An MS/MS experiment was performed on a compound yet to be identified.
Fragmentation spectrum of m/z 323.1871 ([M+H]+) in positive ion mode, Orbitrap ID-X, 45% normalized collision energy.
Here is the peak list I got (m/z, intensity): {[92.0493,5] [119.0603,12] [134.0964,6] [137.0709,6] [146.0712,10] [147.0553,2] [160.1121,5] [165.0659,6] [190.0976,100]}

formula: C19H22N4O
smiles: O=C(NCCN1CCc2ccccc2C1)c1cc(C2CC2)ncn1
